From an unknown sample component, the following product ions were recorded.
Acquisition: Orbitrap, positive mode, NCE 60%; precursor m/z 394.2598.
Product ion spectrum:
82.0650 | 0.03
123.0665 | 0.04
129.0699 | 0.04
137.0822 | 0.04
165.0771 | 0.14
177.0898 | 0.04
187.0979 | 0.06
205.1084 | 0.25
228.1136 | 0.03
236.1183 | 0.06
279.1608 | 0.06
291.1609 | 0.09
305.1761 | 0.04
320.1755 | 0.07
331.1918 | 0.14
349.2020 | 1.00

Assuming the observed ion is [M+H]+, M is 394.2598 - 1.0073 = 393.2525 Da.
Only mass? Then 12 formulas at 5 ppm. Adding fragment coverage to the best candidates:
C23H39NS2 +0.3 ppm, 69%
C23H31N5O -0.9 ppm, 93%
C15H33ClFN9 -1.6 ppm, 73%
C20H40FNOS2 -2.6 ppm, 82%
Checked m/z 320.1755 again - fits C20H22N3O+ under C23H31N5O, nothing fits under C20H40FNOS2.
Most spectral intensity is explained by C23H31N5O; it sits at -0.9 ppm with RDBE 11.
Observed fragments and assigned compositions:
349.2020 C21H25N4O+, loss of dimethylamine or ethylamine (C2H7N)
331.1918 C21H23N4+, loss of C2H9NO
320.1755 C20H22N3O+, loss of C3H10N2
291.1609 C18H19N4+, loss of C5H13NO
279.1608 C17H19N4+, loss of C6H13NO
236.1183 C15H14N3+, loss of C8H18N2O
205.1084 C10H13N4O+, loss of C13H19N
187.0979 C10H11N4+, loss of C13H21NO
165.0771 C7H9N4O+, loss of C16H23N
Explained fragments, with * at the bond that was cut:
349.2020 *CC1CC(O)CN1c1cc(N2CCC(=Cc3ccccc3)CC2)ncn1
331.1918 *CC1CC(*)CN1c1cc(N2CCC(=Cc3ccccc3)CC2)ncn1
279.1608 *CN(*)c1cc(N2CCC(=Cc3ccccc3)CC2)ncn1
Best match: CN(C)CC1CC(O)CN1c1cc(N2CCC(=Cc3ccccc3)CC2)ncn1 [C23H31N5O]
Other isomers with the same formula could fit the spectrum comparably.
